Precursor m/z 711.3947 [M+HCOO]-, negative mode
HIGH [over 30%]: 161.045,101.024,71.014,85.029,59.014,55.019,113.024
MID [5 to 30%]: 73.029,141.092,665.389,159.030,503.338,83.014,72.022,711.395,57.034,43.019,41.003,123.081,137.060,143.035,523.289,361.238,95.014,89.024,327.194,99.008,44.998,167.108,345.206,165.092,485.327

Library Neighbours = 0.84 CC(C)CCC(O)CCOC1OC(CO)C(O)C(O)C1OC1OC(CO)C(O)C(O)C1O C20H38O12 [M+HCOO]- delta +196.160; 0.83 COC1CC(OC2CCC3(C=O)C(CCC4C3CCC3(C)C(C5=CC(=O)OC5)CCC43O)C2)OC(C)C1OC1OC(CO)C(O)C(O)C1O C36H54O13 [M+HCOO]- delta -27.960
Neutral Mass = 666.3979
Formula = C36H58O11
Precursor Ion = C37H59O13-
Class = Steroidal glycosides
Smiles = CC(C)=CCC(O)C(C)(O)C1C(O)CC2(C)C3CC=C4C(CC(O)C(OC5OC(CO)C(O)C(O)C5O)C4(C)C)C3(C)C(=O)CC12C
Instrument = Orbitrap ID-X, MSn scans merged into one pseudo-MS2
Collision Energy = NCE 20/30/40/60 merged
